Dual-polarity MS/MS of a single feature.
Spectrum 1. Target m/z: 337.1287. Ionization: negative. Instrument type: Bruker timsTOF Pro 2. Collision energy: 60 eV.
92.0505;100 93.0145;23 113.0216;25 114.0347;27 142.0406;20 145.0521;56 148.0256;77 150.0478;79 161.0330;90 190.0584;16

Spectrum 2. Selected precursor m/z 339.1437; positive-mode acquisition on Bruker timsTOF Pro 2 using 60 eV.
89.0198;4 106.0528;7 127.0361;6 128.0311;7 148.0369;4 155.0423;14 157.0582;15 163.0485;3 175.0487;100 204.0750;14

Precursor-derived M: 338.1360 from 337.1287 as [M-H]-; 338.1364 from 339.1437 as [M+H]+.
1. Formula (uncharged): C16H17F3N4O
2. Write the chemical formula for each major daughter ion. from the [M+H]+ precursor, 204.0750 C8H9F3N3+; 175.0487 C7H6F3N2+; 148.0369 C6H5F3N+; 128.0311 C6H4F2N+; 106.0528 C6H6N2+
3. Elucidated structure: O=C(CCN1CCc2[nH]nc(C(F)(F)F)c2C1)Nc1ccccc1
4. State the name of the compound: N-phenyl-3-[3-(trifluoromethyl)-1H,4H,5H,6H,7H-pyrazolo[4,3-c]pyridin-5-yl]propanamide
